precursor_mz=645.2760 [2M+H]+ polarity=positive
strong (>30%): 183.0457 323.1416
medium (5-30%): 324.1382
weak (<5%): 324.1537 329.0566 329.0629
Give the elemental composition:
C16H19FN2O4
Assign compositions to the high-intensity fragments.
183.0457 C9H8FO3+
Top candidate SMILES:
C1NC(=O)C2CCCN(C(=O)c3c(F)ccc(OC)c3OC)C12
State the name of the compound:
(4aR,7aS)-1-(6-fluoro-2,3-dimethoxybenzoyl)-octahydro-1H-pyrrolo[3,4-b]pyridin-5-one
Which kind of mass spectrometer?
Bruker timsTOF Pro 2
Energy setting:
20/40/60 eV combined
